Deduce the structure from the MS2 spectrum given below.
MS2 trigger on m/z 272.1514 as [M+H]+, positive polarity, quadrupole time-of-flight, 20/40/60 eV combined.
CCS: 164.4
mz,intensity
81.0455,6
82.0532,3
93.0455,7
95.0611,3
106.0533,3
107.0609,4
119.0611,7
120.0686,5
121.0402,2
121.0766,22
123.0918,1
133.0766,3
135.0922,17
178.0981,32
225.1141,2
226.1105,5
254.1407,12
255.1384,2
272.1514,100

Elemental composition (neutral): C14H17N5O
Functional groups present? amide, imidazole
Proper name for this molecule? N-({5H,6H,7H,8H-imidazo[1,2-a]pyridin-7-yl}methyl)-5-methylpyrazine-2-carboxamide
Assigned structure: Cc1cnc(C(=O)NCC2CCn3ccnc3C2)cn1
